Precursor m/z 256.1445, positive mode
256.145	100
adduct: [M+H]+
candidate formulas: C15H17N3O (+0.2 ppm), C7H19ClFN7 (-0.9 ppm), C7H21N5O3S (+2.8 ppm), C12H18FN3O2 (-4.2 ppm)
formula: C15H17N3O
instrument: Orbitrap ID-X
collision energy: 20% (normalized)
